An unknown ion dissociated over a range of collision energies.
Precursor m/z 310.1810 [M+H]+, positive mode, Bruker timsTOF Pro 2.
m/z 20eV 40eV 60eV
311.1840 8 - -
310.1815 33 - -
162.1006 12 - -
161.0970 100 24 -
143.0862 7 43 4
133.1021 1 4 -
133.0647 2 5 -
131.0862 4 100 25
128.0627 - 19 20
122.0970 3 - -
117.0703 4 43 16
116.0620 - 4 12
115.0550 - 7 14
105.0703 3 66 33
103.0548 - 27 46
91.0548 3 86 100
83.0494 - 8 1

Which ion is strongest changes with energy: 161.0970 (C11H13O+) at the low end, 91.0548 (C7H7+) at the high end.
Fragments	161.0970 C11H13O+; 143.0862 C11H11+; 131.0862 C10H11+; 128.0627 C10H8+; 117.0703 C9H9+; 116.0620 C9H8+; 115.0550 C9H7+; 105.0703 C8H9+
Formula	C20H23NO2
Smiles	O=C(NCCc1ccccc1)C1(c2ccccc2)CCOCC1
